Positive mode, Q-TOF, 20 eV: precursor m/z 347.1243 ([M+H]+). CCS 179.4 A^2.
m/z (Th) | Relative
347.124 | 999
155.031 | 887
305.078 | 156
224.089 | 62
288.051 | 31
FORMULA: C15H20F2N2O3S
FRAGMENTS: 305.078 C12H15F2N2O3S+; 224.089 C12H12F2NO+; 155.031 C8H5F2O+
SMILES: N1(C(=O)c2ccc(C(F)F)cc2)CCC(S(=O)(=O)NC(C)C)C1
NAME: 1-[4-(difluoromethyl)benzoyl]-N-(propan-2-yl)pyrrolidine-3-sulfonamide
